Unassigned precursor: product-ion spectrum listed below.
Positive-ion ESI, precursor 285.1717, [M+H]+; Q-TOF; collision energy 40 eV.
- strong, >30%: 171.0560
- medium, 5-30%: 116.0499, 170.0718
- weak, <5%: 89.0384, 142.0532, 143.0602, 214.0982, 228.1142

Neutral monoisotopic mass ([M+H]+): 285.1717 - 1.0073 = 284.1644 Da
For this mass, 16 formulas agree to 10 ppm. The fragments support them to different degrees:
C8H22ClFN8 +1.5 ppm, 80%
C16H20N4O +2.5 ppm, 97%
C9H17FN10 +7.9 ppm, 21%
Record: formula C16H20N4O; mass accuracy +2.5 ppm; RDBE 9; chosen by fragment support.
Fragments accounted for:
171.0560 C10H7N2O+, loss of C6H14N2
170.0718 C10H8N3+, loss of C6H13NO
142.0532 C9H6N2+, loss of C7H15N2O
Correct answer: CC1CN(C)CCN1C(=O)c1ccn(-c2ccccc2)n1 with formula C16H20N4O
